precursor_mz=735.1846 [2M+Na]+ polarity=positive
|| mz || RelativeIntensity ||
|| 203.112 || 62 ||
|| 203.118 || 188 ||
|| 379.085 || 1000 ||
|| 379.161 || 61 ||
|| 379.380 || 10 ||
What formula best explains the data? C16H21ClN2O3S. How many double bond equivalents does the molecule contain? 7. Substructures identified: amide, sulfone, primary amine, benzene ring, pyrrolidine, aryl chloride. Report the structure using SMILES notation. NC1CCN(C(=O)C2(S(=O)(=O)c3ccc(Cl)cc3)CCCC2)C1. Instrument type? Bruker timsTOF Pro 2. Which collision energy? stepped 20/40/60 eV. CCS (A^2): 260.9.
